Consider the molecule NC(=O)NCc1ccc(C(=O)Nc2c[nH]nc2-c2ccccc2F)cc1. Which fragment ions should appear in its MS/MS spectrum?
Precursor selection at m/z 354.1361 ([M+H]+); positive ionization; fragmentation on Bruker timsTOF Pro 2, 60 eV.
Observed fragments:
{"masses": [149.0509, 89.0386, 122.0406, 90.0461, 132.0447, 160.0402, 119.0498, 118.0416], "heights": [100, 57, 36, 32, 30, 29, 19, 18]}
CCS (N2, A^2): 207.2
